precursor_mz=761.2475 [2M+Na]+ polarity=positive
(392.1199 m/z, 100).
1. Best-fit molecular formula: C20H17F2N3O2
2. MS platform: Bruker timsTOF Pro 2
3. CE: 40 eV
4. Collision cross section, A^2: 279.4
